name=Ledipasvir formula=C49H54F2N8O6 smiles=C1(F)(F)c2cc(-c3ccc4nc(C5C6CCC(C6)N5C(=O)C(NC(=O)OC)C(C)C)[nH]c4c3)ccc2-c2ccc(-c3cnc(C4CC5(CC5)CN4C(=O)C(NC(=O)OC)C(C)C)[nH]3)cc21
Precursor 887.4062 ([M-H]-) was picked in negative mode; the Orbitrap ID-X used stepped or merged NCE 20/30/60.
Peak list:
| mz | Relative intensity |
| --- | --- |
| 97.0038 | 80 |
| 98.0116 | 91 |
| 141.0663 | 999 |
| 392.1070 | 63 |
| 448.0990 | 47 |
| 730.3306 | 60 |
| 855.3748 | 112 |
